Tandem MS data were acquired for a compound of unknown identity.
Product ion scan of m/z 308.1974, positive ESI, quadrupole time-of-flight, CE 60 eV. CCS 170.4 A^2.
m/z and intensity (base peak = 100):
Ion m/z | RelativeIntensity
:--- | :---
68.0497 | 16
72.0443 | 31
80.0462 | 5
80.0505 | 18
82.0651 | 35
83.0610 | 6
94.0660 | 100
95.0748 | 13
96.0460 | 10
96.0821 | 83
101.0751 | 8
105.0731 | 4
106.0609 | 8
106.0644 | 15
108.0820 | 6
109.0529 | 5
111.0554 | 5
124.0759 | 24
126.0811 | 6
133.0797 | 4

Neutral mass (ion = [M+H]+): 308.1974 - 1.0073 = 307.1901 Da.
There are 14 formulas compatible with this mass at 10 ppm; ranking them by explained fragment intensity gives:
C16H25N3O3 +1.7 ppm, 94%
C9H25N9OS -0.5 ppm, 93%
C10H26N7O2P +5.1 ppm, 93%
C9H22FN9O2 +6.8 ppm, 90%
C14H22FN7 -6.3 ppm, 89%
Since C16H25N3O3 explains more fragment intensity than any rival, it was chosen (+1.7 ppm, RDBE 6).
The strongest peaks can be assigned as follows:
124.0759 C7H10NO+, loss of C9H16N2O2
96.0821 C6H10N+, loss of C10H16N2O3
94.0660 C6H8N+, loss of C10H18N2O3
82.0651 C5H8N+, loss of C11H18N2O3
72.0443 C3H6NO+, loss of C13H20N2O2
Matched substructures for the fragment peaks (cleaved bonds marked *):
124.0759 *OCC(*)c1cccn1C
96.0821 *C(*)c1cccn1C
94.0660 *C(*)c1cccn1C
82.0651 *c1cccn1C
Candidate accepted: c1(C2COCCN2C(=O)CNC(=O)C(C)(C)C)cccn1C, C16H25N3O3.
